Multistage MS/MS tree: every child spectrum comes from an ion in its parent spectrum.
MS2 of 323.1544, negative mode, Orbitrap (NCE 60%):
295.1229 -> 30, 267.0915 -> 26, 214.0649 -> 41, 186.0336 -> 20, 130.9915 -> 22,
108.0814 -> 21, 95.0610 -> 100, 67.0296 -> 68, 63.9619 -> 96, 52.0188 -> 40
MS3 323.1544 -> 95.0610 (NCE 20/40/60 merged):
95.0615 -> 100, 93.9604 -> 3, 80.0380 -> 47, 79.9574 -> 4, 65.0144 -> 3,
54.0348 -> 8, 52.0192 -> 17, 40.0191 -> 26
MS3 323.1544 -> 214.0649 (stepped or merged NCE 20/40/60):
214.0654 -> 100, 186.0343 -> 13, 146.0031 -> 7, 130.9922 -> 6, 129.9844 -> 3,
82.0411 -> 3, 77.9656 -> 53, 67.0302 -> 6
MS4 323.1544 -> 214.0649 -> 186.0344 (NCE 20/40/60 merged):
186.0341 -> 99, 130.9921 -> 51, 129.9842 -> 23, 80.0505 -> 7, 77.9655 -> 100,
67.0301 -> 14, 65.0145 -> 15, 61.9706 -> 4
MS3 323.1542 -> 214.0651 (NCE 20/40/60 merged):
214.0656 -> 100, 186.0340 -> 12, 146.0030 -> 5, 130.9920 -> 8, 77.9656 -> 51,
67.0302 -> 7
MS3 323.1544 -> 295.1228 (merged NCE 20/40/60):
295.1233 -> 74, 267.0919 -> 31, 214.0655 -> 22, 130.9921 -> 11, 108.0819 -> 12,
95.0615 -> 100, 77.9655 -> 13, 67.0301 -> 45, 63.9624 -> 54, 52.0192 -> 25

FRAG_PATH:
C15H23N4O2S- -(C10H16N2O2S)-> C5H7N2-
C15H23N4O2S- -(C7H11N)-> C8H12N3O2S- -(C2H4)-> C6H8N3O2S-
C15H23N4O2S- -(C2H4)-> C13H19N4O2S-
adduct	[M-H]-
formula	C15H24N4O2S
smiles	O=S(=O)(NC1CCNC12CCC2)c1ccnn1CC1CCC1
